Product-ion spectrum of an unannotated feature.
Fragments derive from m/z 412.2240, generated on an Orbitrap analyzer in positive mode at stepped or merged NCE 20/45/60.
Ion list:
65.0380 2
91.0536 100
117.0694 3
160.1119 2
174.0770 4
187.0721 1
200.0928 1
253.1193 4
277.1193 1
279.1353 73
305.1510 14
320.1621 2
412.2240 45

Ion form [M+H]+; neutral M computed as 412.2240 - 1.0073 = 411.2167.
Formula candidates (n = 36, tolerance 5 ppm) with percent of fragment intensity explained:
C20H30FN3O5 -0.5 ppm, 98%
C24H25N7 -1.0 ppm, 100%
C26H28F3N -1.6 ppm, 98%
C21H26FN7O -3.8 ppm, 100%
Equal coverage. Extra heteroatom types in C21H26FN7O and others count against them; C24H25N7 stands (-1.0 ppm, RDBE 16).
Formulas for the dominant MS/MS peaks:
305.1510 C17H17N6+, loss of C7H9N
279.1353 C15H15N6+, loss of C9H11N
253.1193 C13H13N6+, loss of C11H13N
174.0770 C8H8N5+, loss of C16H18N2
91.0536 C7H7+, loss of C17H19N7; benzyl/tropylium
Proposed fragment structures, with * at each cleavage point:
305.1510 *c1nc(N2CCN(Cc3ccccc3)CC2)nc2nccnc12
253.1193 *N(*)c1nc(NCc2ccccc2)c2nccnc2n1
Compound: c1ccc(CNc2nc(N3CCN(Cc4ccccc4)CC3)nc3nccnc23)cc1; Formula: C24H25N7
